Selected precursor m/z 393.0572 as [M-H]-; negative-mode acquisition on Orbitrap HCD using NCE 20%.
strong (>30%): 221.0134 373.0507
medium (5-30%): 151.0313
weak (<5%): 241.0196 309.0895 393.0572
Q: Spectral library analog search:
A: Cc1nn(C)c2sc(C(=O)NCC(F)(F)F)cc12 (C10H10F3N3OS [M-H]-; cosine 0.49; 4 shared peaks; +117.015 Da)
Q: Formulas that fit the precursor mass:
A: C12H19ClN6O3S2 (-1.0 ppm), C10H13ClF2N10OS (-1.6 ppm), C10H20Cl2N4O8 (-3.4 ppm), C15H12F2N6O3S (-3.8 ppm); 107 CHNOPSFCl formulas within 5 ppm
Q: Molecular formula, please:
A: C15H12F2N6O3S
Q: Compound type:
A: Benzenoids > Benzene and substituted derivatives > Benzenesulfonamides
Q: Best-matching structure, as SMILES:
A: Nc1nc(Nc2ccc(S(N)(=O)=O)cc2)nn1C(=O)c1c(F)cccc1F
